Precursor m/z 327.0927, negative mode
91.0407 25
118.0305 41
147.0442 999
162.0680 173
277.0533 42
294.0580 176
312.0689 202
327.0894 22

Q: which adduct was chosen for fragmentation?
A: [M-H]-
Q: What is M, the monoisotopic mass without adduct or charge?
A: 328.0994
Q: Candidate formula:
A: C16H16N4O2S
Q: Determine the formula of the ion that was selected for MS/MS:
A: C16H15N4O2S-
Q: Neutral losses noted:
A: CH3 (a methyl radical) to 312.0689
Q: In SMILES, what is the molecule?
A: Cc1cc(C(=O)N2CCc3sccc3C2)c2c(=O)[nH]n(C)c2n1
Q: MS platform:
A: Bruker timsTOF Pro 2
Q: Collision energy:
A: 40 eV
Q: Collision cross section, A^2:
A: 181.4
